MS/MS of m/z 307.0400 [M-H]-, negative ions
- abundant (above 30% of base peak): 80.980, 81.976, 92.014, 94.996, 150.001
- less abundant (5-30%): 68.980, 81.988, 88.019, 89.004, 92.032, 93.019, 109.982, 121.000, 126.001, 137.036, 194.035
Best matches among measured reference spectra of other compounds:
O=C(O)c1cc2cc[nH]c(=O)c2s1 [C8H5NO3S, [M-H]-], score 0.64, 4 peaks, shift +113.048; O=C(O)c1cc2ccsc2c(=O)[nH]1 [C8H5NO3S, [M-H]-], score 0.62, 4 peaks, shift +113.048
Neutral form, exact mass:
308.0467
Formulas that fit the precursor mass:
C13H12N2O5S (+1.9 ppm), C8H7F3N6O4 (-2.6 ppm), C13H13ClN4OS (-8.4 ppm), C6H12F4N6S2 (-9.2 ppm); 81 CHNOPSFCl formulas within 10 ppm
Formula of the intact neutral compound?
C13H12N2O5S
Can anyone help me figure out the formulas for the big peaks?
150.001 C7H4NOS-; 121.000 C6H3NS-; 92.014 C5H2NO-; 81.976 C3NS-; 68.980 C3HS-
Identify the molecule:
4-[2-(furan-3-yl)-1,3-thiazole-4-carbonyl]morpholine-2-carboxylic acid
Annotated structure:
O=C(O)C1CN(C(=O)c2csc(-c3ccoc3)n2)CCO1
Instrument:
Bruker timsTOF Pro 2
Collision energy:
60 eV
CCS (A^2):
172.6
